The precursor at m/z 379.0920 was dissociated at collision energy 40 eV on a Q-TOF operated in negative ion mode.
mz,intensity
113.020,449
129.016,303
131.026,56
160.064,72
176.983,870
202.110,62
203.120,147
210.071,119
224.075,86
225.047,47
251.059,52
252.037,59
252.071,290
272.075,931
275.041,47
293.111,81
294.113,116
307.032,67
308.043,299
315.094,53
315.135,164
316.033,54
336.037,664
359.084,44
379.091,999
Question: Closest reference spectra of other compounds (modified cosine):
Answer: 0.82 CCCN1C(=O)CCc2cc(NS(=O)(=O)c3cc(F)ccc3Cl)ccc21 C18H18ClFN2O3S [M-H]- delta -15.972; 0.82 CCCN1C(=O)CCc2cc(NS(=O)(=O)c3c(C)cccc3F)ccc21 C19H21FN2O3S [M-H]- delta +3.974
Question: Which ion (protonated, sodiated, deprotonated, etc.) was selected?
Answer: [M-H]-
Question: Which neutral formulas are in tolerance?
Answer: C11H24O12S (+1.1 ppm), C18H18F2N2O3S (-3.5 ppm), C11H21ClN8OS2 (+6.4 ppm); 165 CHNOPSFCl formulas within 10 ppm
Question: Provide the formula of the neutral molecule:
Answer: C18H18F2N2O3S
Question: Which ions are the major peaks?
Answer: 316.033 C15H9FN2O3S-, 224.075 C11H14NO2S-, 202.110 C12H14N2O-, 176.983 C6H3F2O2S-, 160.064 C9H8N2O-
Question: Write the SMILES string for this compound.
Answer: c12cc(NS(=O)(=O)c3cc(F)ccc3F)ccc1N(CCC)C(=O)CC2
